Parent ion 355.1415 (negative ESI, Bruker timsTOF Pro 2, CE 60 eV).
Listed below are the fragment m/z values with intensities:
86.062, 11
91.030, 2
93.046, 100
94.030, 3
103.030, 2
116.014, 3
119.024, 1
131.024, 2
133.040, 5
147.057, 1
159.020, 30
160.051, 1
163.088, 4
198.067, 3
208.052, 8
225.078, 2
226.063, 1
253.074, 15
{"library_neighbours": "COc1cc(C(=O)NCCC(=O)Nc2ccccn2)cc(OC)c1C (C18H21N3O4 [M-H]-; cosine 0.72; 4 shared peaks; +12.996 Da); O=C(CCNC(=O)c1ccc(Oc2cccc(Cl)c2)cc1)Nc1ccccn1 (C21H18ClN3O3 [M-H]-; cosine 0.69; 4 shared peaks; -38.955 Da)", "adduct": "[M-H]-", "candidate_formulas": "C18H20N4O4 (+0.9 ppm), C18H20F4N2O (-6.7 ppm), C15H21F5N2O2 (-9.9 ppm); 72 CHNOPSFCl formulas within 10 ppm", "formula": "C18H20N4O4", "smiles": "COC(=O)Nc1cccc(NC(=O)c2ccnc(NC(=O)C(C)C)c2)c1"}
